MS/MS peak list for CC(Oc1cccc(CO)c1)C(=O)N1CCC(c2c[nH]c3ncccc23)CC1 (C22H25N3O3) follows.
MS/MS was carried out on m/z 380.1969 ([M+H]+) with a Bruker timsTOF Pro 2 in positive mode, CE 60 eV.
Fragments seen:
TALL (30-100%): m/z 145.077 [C9H9N2+],157.077 [C10H9N2+]
MEDIUM (5-30%): m/z 200.120 [C12H14N3+],133.065 [C9H9O+],105.071 [C8H9+],131.060 [C8H7N2+],91.055 [C7H7+],171.092 [C11H11N2+],251.117,119.061 [C7H7N2+],89.040 [C7H5+],156.069 [C10H8N2+],207.094,84.080 [C5H10N+],180.084
SHORT (0-5%): m/z 107.050 [C7H7O+],144.069 [C9H8N2+],104.050,103.053 [C8H7+],206.083 [C11H12NO3+]
